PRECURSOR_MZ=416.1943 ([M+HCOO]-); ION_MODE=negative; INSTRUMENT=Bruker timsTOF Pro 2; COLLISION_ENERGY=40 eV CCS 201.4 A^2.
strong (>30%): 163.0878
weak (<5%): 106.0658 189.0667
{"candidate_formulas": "C19H25N5O3 (+1.0 ppm), C17H27F2N5S (+1.5 ppm), C11H29N7O5S (+2.7 ppm), C12H30FN7OS2 (+6.4 ppm); 50 CHNOPSFCl formulas within 10 ppm", "formula": "C19H25N5O3", "fragments": "189.0667 C10H9N2O2-; 163.0878 C9H11N2O-", "name": "N-benzyl-2-({[2-(1-methyl-1H-pyrazol-5-yl)oxan-4-yl]carbamoyl}amino)acetamide", "smiles": "Cn1nccc1C1CC(NC(=O)NCC(=O)NCc2ccccc2)CCO1"}
